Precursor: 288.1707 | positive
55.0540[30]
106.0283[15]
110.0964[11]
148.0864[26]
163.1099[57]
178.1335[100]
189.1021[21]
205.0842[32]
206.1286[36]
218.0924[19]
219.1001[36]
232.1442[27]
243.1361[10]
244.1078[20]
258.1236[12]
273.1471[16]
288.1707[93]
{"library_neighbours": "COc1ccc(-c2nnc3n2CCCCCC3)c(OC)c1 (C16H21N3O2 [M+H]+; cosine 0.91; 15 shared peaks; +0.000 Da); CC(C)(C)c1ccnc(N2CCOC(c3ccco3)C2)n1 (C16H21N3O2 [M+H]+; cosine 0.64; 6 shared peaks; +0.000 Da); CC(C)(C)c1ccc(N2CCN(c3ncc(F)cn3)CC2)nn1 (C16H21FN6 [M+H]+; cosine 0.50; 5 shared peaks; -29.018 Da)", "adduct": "[M+H]+", "neutral_mass": "287.1634", "candidate_formulas": "C16H21N3O2 (+0.2 ppm), C13H25ClF3N (+2.3 ppm), C11H24F3N3S (-3.1 ppm), C11H22ClN7 (+3.1 ppm); 9 CHNOPSFCl formulas within 5 ppm", "formula": "C16H21N3O2", "fragments": "232.1442 C13H18N3O+; 163.1099 C9H13N3+; 148.0864 C8H10N3+", "rdbe": "8", "smiles": "c1(OC)ccc(CNC(=O)c2cnn(C(C)C)c2C)cc1", "instrument": "Orbitrap ID-X", "collision_energy": "NCE 45%"}
